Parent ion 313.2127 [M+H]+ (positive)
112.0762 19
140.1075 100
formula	C16H28N2O4
fragments	140.1075 C8H14NO+, 112.0762 C6H10NO+
smiles	O=C(N1CCCC(OCCO)C1)C1(N2CCOCC2)CCC1
instrument	Bruker timsTOF Pro 2
collision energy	40 eV
ccs	166.7
